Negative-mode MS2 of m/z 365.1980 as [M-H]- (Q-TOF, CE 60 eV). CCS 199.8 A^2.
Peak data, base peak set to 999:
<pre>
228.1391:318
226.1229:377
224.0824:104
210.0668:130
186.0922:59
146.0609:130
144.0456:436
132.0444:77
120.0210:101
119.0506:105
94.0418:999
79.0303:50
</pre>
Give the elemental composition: C21H26N4O2. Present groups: methoxy, urea, benzene ring, pyrimidine. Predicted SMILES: COc1ccc2c(c1)CN(C(=O)Nc1ccncn1)C(C1CCCCC1)C2.
